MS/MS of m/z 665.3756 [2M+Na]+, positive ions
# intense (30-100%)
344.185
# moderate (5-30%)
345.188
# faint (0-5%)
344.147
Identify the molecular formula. C18H27NO4. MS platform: Bruker timsTOF Pro 2. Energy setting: 20 eV. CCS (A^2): 261.6.
